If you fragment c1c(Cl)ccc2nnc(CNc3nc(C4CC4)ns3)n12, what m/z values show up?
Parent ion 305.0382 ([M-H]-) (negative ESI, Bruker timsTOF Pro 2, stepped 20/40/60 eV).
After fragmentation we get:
strong (>30%): 305.038 [C12H10ClN6S-] 116.025 [C6H2N3-] 152.003 [C6H3ClN3-] 206.025 89.014
weak (<5%): 74.003
